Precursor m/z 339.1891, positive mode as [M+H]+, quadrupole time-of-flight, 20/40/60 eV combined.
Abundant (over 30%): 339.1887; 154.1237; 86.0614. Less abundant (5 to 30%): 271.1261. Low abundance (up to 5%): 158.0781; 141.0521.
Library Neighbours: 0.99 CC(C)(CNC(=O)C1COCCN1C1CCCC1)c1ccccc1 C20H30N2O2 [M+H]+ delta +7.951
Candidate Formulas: C15H25F3N2O3 (+0.3 ppm), C18H27FN2OS (-2.9 ppm), C18H24F2N2O2 (+3.7 ppm), C10H26N8O3S (-9.0 ppm); 33 CHNOPSFCl formulas within 10 ppm
Formula: C18H24F2N2O2
Smiles: O=C(NCCc1c(F)cccc1F)C1COCCN1C1CCCC1
